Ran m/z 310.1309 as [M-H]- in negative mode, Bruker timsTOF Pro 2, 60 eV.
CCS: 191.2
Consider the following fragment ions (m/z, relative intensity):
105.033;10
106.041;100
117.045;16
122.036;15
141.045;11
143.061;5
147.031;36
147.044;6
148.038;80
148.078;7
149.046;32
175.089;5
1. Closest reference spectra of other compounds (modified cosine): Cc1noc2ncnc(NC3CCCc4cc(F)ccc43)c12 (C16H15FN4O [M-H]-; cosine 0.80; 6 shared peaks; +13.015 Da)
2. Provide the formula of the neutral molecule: C16H17N5O2
3. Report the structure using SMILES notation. C(Nc1ncnc2onc(C)c12)c1ccc(C(=O)NCC)cc1
